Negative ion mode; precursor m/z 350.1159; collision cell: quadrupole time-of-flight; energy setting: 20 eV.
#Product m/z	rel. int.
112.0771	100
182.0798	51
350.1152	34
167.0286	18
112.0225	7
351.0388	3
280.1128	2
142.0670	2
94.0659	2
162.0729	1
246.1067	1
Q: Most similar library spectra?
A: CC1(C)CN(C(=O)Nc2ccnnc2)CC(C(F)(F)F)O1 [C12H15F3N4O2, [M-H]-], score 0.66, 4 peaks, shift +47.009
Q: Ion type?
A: [M-H]-
Q: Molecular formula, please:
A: C14H20F3N3O2S
Q: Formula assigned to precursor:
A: C14H19F3N3O2S-
Q: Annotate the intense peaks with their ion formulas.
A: 182.0798 C7H11F3NO-, 167.0286 C7H7N2OS-, 112.0771 C6H10NO-, 112.0225 C5H6NS-
Q: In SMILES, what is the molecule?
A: CCc1cnc(CNC(=O)N2CC(C(F)(F)F)OC(C)(C)C2)s1
